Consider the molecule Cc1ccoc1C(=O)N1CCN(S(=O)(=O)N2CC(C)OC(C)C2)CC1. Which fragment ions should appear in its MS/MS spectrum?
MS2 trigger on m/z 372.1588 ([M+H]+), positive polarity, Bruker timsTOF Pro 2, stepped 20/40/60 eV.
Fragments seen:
# M/Z | height | label
109.029 | 100 | C6H5O2+
142.087 | 9 | 
224.129 | 2 | 
290.118 | 9 | C11H20N3O4S+
372.159 | 52 | C16H26N3O5S+
CCS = 184.5
